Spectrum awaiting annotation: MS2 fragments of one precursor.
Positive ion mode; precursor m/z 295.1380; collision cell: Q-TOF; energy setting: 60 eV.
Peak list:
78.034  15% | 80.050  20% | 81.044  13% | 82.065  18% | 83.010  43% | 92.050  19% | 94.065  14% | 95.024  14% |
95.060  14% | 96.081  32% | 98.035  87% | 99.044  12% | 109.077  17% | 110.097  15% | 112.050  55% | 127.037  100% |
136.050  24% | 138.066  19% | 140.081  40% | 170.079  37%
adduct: [M+H]+
formula: C11H17F3N4O2
smiles: FC(F)(F)COCCN1CCCC(c2nc(=O)[nH][nH]2)C1
